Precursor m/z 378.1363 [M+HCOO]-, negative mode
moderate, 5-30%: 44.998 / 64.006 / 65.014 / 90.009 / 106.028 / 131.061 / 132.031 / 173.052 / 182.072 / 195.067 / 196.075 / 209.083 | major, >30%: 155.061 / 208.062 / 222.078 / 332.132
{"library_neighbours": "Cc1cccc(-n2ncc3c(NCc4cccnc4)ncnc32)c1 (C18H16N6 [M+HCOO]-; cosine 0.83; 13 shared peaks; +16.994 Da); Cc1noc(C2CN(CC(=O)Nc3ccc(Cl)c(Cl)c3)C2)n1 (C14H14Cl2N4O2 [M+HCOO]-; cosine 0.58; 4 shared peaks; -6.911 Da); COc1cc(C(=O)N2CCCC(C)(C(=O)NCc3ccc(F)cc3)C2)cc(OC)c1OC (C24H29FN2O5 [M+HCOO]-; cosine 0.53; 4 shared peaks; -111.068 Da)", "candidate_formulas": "C11H20FN7O2S (-0.7 ppm), C13H23F4NO2S (-1.4 ppm), C11H17F6N5 (-2.2 ppm), C14H25ClN3O2P (+2.4 ppm), C19H16FN5 (-2.6 ppm); 24 CHNOPSFCl formulas within 5 ppm", "formula": "C19H16FN5", "fragments": "332.132 C19H15FN5-, 222.078 C12H8N5-, 209.083 C12H9N4-, 208.062 C11H6N5-, 196.075 C11H8N4-, 195.067 C11H7N4-, 132.031 C5H2N5-", "neutral_losses": "CH2O2 (formic acid from the adduct) to 332.132", "rdbe": "14", "smiles": "Cc1ccccc1-n1ncc2c(NCc3ccc(F)cc3)ncnc21", "instrument": "Orbitrap ID-X", "collision_energy": "NCE 60"}
